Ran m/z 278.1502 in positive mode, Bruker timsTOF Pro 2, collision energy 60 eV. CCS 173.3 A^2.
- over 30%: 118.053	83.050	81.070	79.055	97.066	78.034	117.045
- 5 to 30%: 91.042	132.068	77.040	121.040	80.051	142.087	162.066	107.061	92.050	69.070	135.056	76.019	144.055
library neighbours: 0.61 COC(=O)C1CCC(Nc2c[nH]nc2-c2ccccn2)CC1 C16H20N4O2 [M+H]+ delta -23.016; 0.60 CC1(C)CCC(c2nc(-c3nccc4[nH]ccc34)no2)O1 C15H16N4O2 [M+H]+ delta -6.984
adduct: [M+H]+
neutral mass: 277.1426
formula: C14H19N3O3
fragments: 118.053 C7H6N2+, 83.050 C5H7O+, 81.070 C6H9+
smiles: CNC(=O)c1ccc(C(=O)NC2COCC2(C)C)cn1
